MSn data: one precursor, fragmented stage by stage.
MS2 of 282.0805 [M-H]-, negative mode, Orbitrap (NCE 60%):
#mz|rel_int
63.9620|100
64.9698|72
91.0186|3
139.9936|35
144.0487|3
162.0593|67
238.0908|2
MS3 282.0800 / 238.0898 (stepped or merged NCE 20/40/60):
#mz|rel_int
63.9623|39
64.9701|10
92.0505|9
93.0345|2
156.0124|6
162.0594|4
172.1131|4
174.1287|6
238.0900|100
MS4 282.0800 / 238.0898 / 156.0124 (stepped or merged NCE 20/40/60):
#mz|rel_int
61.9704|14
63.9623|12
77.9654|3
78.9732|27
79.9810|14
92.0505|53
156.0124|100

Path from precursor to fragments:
C13H16NO4S-, minus CO2 gives C12H16NO2S-, minus C6H10 gives C6H6NO2S-
1. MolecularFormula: C13H17NO4S
2. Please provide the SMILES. O=C(O)c1ccc(S(=O)(=O)NC2CCCCC2)cc1
